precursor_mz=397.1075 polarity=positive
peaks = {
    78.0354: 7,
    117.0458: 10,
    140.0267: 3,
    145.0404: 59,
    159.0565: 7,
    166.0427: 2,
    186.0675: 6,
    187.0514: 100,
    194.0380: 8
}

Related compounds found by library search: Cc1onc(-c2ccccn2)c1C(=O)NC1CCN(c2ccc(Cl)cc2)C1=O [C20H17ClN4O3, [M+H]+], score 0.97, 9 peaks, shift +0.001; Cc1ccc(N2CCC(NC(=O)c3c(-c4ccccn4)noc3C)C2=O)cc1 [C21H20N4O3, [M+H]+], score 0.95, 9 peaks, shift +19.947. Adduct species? [M+H]+. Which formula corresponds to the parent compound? C20H17ClN4O3. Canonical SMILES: Cc1onc(-c2ccccn2)c1C(=O)NC1CCN(c2cccc(Cl)c2)C1=O. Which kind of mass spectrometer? Bruker timsTOF Pro 2. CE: 40 eV.
